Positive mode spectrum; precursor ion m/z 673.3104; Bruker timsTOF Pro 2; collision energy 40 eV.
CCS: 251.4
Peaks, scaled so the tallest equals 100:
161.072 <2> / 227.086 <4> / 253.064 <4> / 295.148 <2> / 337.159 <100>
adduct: [2M+H]+
neutral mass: 336.1508
formula: C17H24N2O3S
fragments: 253.064 C11H13N2O3S+
rdbe: 7
groups: amide; aniline nitrogen; sulfonamide; benzene ring
smiles: CC(C)=C(C)CC(=O)Nc1ccc(C)c(N2CCCS2(=O)=O)c1
